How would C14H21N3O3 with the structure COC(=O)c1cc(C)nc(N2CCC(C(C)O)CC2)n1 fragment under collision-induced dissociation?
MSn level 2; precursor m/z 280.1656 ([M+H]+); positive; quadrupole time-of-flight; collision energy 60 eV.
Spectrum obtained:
mass | Abundance
--- | ---
66.0344 | 91
67.0297 | 174
67.0548 | 114
77.0394 | 161
78.0342 | 83
79.0297 | 956
80.0502 | 152
91.0547 | 132
92.0500 | 128
93.0456 | 117
93.0705 | 119
95.0861 | 146
96.0816 | 103
107.0608 | 146
108.0562 | 260
109.0404 | 78
119.0611 | 84
120.0561 | 1000
133.0724 | 82
134.0714 | 100
Collision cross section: 168.6
